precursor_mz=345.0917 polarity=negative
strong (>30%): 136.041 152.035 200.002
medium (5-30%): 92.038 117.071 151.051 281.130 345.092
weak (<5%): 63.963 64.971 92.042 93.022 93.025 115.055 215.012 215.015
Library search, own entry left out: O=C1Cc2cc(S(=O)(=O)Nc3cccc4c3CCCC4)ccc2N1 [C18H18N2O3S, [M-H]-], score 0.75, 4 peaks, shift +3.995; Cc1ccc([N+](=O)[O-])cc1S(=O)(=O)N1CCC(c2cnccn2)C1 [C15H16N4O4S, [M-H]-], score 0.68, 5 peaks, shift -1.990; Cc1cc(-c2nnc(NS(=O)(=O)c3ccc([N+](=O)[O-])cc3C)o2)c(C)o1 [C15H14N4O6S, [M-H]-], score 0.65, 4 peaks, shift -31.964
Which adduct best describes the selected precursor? [M-H]-
Which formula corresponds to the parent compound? C17H18N2O4S
What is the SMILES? COC(=O)c1ccc(S(=O)(=O)NCC2(c3ccccc3)CC2)cn1
Instrument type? Bruker timsTOF Pro 2
Which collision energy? 40 eV
CCS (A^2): 186.4
